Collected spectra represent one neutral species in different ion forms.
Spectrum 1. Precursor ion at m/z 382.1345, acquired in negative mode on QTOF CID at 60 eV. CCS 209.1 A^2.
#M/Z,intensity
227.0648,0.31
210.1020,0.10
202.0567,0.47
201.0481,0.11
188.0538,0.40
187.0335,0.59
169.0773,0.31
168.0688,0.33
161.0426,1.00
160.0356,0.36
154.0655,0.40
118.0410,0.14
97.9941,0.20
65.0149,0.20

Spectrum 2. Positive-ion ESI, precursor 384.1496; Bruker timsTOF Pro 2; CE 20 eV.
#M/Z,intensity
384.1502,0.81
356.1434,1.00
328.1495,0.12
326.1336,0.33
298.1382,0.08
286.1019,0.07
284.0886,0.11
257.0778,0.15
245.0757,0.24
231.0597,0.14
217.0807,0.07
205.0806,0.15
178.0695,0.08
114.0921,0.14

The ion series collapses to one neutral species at 383.1418 from 382.1345 as [M-H]-; 383.1423 from 384.1496 as [M+H]+.
Q: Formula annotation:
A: C19H21N5O2S
Q: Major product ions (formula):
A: from the [M+H]+ precursor, 231.0597 C12H11N2OS+, 205.0806 C11H13N2S+
Q: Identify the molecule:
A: N-[4-(2,4-dimethylphenyl)-1,3-thiazol-2-yl]-1-[(3-methyloxetan-3-yl)methyl]-1H-1,2,3-triazole-4-carboxamide
Q: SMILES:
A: Cc1ccc(-c2csc(NC(=O)c3cn(CC4(C)COC4)nn3)n2)c(C)c1
